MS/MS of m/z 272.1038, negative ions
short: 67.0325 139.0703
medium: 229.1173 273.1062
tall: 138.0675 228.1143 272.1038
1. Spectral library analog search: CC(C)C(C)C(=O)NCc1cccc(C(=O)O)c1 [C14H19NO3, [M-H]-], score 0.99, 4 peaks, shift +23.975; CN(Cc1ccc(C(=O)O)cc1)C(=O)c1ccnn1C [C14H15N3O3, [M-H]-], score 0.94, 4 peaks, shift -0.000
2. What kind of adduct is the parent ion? [M-H]-
3. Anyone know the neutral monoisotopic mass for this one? 273.1113
4. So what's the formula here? C14H15N3O3
5. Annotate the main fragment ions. 228.1143 C13H14N3O-, 138.0675 C6H8N3O-
6. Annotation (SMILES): CC(C(=O)NCc1ccc(C(=O)O)cc1)n1cccn1
7. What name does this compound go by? 4-{[2-(1H-pyrazol-1-yl)propanamido]methyl}benzoic acid
8. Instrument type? Bruker timsTOF Pro 2
9. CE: 20 eV
10. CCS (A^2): 174.7
